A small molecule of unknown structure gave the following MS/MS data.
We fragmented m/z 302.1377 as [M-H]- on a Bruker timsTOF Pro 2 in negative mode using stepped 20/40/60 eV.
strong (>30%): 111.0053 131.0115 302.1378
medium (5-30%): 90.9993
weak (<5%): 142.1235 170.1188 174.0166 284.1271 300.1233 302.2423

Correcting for [M-H]-, the parent compound comes out at 302.1377 + 1.0073 = 303.1450 Da.
26 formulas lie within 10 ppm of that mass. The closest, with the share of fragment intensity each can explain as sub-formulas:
C15H20F3NO2 +1.2 ppm, 99%
C9H22FN3O7 +2.6 ppm, 90%
C13H25N3OS2 +3.5 ppm, 59%
C18H19F2NO +5.0 ppm, 59%
C12H21N3O6 +6.4 ppm, 92%
m/z 90.9993 fits C15H20F3NO2 (as C6F-) and rules out C12H21N3O6.
We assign C15H20F3NO2, which fits the MS/MS peaks best (+1.2 ppm; RDBE = 5).
Can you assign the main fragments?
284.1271 C15H17F3NO-, loss of water (H2O)
131.0115 C6H2F3-, loss of C9H17NO2
111.0053 C6HF2-, loss of C9H18FNO2
90.9993 C6F-, loss of C9H19F2NO2
Fragment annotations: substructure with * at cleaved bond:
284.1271 *CCC(CNC(=O)c1cc(F)c(F)c(F)c1)CC(C)C
131.0115 *c1cc(F)c(F)c(F)c1
Note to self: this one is Fc1cc(C(=O)NCC(CCO)CC(C)C)cc(F)c1F, C15H20F3NO2.
